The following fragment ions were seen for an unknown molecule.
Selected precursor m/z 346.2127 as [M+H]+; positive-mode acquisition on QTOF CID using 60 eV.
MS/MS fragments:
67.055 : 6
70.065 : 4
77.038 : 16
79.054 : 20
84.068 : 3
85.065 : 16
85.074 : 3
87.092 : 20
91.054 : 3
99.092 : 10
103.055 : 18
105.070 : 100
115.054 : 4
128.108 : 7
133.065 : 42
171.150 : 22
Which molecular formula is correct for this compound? C19H27N3O3
Structure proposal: O=C(NC1CCOc2ccccc21)N1CCN(CC2CCCO2)CC1
